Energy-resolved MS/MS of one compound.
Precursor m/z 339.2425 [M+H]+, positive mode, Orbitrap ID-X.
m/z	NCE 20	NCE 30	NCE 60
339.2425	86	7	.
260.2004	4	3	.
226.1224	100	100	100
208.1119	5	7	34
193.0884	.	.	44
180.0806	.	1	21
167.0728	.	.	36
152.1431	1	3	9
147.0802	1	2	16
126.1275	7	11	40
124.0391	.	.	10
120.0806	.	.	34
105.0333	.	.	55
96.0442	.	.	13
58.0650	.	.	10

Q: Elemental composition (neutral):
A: C22H30N2O
Q: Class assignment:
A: Benzene and substituted derivatives / Phenylbutylamines
Q: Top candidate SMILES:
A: CC1CCCC(C)N1CCCC(O)(c1ccccc1)c1ccccn1
Q: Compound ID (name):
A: Pirmenol
